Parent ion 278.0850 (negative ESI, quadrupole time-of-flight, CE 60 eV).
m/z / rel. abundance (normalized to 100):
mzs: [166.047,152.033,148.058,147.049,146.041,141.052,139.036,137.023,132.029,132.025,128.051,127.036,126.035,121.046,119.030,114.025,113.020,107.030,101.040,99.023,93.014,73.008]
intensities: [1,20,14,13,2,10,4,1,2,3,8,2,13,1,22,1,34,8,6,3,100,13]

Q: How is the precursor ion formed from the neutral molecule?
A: [M-H]-
Q: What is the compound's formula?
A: C12H11F2N5O
Q: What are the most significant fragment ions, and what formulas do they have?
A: 152.033 C8H4F2N-, 126.035 C9H4N-, 119.030 C8H4F-, 113.020 C6H3F2-, 93.014 C6H2F-
Q: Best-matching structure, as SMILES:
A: O=C(Cn1cnnn1)N1CCc2c(F)ccc(F)c2C1
